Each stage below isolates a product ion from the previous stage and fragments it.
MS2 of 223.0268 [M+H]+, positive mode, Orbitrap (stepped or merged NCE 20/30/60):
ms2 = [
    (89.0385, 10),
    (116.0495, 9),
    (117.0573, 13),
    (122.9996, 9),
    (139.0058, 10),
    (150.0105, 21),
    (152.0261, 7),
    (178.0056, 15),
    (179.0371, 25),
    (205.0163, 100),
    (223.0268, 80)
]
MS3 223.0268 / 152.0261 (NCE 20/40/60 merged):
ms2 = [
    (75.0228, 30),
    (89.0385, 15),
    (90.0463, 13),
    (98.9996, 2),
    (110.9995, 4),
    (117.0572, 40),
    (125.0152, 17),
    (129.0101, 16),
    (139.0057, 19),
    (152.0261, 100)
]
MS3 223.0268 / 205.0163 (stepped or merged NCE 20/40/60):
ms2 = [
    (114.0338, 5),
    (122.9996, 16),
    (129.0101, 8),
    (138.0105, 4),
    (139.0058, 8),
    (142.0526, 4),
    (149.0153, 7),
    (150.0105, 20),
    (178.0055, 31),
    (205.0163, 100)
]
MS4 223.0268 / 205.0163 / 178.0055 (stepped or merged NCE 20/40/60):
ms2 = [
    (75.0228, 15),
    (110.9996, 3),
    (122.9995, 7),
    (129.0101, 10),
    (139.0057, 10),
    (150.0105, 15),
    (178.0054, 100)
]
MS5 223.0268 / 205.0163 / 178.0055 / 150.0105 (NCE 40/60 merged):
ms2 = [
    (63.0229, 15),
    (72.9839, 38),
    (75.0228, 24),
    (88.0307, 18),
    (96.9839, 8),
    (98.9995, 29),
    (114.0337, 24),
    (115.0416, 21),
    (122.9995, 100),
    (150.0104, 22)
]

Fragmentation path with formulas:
C10H8ClN2O2+, minus H2O gives C10H6ClN2O+, minus CHN gives C9H5ClNO+, minus CO gives C8H5ClN+
Chemical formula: C10H7ClN2O2. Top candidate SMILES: O=C(O)c1cn[nH]c1-c1ccccc1Cl.
